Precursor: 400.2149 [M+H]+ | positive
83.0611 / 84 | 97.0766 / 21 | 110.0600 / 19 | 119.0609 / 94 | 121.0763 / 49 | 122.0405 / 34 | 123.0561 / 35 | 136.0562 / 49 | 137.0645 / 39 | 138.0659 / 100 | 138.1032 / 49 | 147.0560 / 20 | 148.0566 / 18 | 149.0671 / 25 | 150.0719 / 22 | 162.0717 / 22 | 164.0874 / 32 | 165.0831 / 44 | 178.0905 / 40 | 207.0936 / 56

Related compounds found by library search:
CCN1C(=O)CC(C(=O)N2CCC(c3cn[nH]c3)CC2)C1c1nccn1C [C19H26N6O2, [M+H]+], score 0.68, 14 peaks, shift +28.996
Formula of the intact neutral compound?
C21H26FN5O2
Structure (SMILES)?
CCN1C(=O)CC(C(=O)N2CCN(c3cccc(F)c3)CC2)C1c1nccn1C
So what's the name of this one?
(4S,5S)-1-ethyl-4-[4-(3-fluorophenyl)piperazine-1-carbonyl]-5-(1-methyl-1H-imidazol-2-yl)pyrrolidin-2-one
Instrument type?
Bruker timsTOF Pro 2
CE:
60 eV
CCS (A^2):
196.6
